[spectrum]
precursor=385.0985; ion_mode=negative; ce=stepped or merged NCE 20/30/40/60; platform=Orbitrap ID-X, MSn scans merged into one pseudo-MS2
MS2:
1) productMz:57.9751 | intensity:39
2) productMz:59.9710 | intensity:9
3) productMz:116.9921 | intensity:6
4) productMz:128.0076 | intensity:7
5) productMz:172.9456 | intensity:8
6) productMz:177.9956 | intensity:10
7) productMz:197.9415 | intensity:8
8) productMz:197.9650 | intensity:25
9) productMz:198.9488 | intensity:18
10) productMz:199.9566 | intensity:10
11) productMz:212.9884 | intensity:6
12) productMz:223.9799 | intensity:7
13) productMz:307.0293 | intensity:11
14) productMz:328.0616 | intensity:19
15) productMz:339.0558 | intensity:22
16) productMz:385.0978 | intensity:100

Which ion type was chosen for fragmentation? [M-H]-
Anyone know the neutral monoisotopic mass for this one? 386.1067
Possible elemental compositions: C10H17ClF6N6O (+0.3 ppm), C10H20ClFN8O3S (+1.6 ppm), C18H24ClO5P (+2.0 ppm), C17H23ClN2O4S (-2.4 ppm), C13H19ClN8O2S (+4.5 ppm); 81 CHNOPSFCl formulas within 5 ppm
From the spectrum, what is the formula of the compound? C17H23ClN2O4S
Rings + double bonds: 7
Tentative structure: c1(Cl)cc(OC)c(NC(=S)N2CCC(C(=O)OCC)CC2)cc1OC
